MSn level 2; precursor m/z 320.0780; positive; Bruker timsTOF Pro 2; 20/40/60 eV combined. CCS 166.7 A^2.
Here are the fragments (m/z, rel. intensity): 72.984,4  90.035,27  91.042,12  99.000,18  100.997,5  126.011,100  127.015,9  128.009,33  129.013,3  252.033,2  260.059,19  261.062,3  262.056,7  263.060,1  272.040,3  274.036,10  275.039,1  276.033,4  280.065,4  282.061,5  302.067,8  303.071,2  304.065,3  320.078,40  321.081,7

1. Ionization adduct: [M+H]+
2. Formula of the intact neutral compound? C13H13ClF3N3O
3. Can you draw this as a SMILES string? OCCCc1cn(Cc2ccc(Cl)cn2)nc1C(F)(F)F
4. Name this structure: 3-{1-[(5-chloropyridin-2-yl)methyl]-3-(trifluoromethyl)-1H-pyrazol-4-yl}propan-1-ol
